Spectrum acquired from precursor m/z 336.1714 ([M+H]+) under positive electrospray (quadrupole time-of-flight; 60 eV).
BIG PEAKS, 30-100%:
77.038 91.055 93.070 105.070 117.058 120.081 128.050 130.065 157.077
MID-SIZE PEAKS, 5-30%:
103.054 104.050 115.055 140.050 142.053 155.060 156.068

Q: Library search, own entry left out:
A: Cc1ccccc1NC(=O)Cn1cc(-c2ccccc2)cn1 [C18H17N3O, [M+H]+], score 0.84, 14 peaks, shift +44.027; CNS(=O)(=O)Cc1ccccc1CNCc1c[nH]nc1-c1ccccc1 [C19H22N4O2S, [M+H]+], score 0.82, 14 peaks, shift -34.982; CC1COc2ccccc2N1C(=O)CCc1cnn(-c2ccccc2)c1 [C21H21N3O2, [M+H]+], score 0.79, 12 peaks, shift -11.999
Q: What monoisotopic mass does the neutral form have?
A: 335.1634
Q: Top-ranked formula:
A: C20H21N3O2
Q: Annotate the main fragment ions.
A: 157.077 C10H9N2+; 120.081 C8H10N+; 77.038 C6H5+
Q: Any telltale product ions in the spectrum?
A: 91.055 = benzyl/tropylium; 77.038 = phenyl
Q: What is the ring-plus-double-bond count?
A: 12
Q: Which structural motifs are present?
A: amide; methoxy; benzene ring; pyrazole
Q: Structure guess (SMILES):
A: COCc1ccccc1CNC(=O)Cc1cnn(-c2ccccc2)c1
